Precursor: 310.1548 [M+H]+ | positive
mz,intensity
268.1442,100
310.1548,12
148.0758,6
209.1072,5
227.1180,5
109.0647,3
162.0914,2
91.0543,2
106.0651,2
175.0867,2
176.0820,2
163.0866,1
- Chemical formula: C18H19N3O2
- Assign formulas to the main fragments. 268.1442 C16H18N3O+; 209.1072 C14H13N2+; 148.0758 C9H10NO+
- Compute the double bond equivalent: 11
- Structure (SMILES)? CC(=O)N(C(C)=O)c1ccc(N=Nc2ccccc2C)cc1C
- Name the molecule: Diacetazotol
- Instrument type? Orbitrap ID-X
- Collision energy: 20% (normalized)
